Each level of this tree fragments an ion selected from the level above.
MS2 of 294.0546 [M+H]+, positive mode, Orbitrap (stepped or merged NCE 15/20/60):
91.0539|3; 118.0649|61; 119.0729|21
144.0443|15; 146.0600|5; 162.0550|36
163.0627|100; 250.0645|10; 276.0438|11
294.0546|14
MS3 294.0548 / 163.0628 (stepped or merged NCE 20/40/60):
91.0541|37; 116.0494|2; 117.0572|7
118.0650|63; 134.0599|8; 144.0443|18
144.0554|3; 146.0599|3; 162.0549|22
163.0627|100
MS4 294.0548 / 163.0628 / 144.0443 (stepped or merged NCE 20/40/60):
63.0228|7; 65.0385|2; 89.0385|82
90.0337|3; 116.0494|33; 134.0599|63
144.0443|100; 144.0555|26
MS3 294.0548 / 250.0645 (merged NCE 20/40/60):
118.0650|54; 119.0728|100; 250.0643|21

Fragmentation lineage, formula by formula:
C12H12N3O4S+, minus C3H3N2O2S gives C9H9NO2+, minus H3O gives C9H6NO+
C12H12N3O4S+, minus CO2 gives C11H12N3O2S+
{"formula": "C12H11N3O4S", "smiles": "O=C(O)c1ccc2c(c1)CCN2S(=O)(=O)c1cnc[nH]1"}
